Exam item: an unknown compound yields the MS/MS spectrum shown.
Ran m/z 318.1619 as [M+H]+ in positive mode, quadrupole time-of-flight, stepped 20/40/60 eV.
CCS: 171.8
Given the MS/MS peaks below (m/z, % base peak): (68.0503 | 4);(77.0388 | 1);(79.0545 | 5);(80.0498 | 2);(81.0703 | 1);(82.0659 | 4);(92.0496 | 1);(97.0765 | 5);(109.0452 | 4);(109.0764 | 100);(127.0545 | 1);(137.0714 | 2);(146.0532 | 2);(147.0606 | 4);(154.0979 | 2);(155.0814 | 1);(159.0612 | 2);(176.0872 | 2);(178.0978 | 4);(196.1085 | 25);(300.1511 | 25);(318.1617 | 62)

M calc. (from [M+H]+): 318.1619 - 1.0073 = 317.1546 Da
formula_candidates=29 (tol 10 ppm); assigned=C17H20FN3O2; error=+2.1 ppm; rdbe=9
Fragment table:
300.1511 C17H19FN3O+, loss of water (H2O)
196.1085 C9H14N3O2+, loss of C8H7F
147.0606 C10H8F+, loss of C7H13N3O2
109.0764 C6H9N2+, loss of C11H12FNO2
97.0765 C5H9N2+, loss of C12H12FNO2
79.0545 C6H7+, loss of C11H14FN3O2
68.0503 C4H6N+, loss of C13H15FN2O2
Note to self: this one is Cc1cc(C)n(CC(=O)N2CC(O)CC2c2cccc(F)c2)n1, C17H20FN3O2.
